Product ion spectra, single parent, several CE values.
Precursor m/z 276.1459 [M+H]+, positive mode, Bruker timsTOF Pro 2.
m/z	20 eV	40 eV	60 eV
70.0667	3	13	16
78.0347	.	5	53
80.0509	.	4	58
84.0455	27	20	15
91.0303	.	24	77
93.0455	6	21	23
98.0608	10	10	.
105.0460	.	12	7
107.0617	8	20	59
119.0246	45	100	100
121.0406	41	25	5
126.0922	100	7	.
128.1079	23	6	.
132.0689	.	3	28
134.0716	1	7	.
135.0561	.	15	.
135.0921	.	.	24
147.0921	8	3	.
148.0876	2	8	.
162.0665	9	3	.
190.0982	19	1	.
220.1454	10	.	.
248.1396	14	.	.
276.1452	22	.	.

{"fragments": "128.1079 C7H14NO+, 126.0922 C7H12NO+, 98.0608 C5H8NO+, 84.0455 C4H6NO+, 80.0509 C5H6N+, 78.0347 C5H4N+, 70.0667 C4H8N+", "formula": "C13H17N5O2", "smiles": "CCC1CN(C(=O)c2ccc3nnnn3c2)CCCO1", "name": "2-ethyl-4-{[1,2,3,4]tetrazolo[1,5-a]pyridine-6-carbonyl}-1,4-oxazepane"}
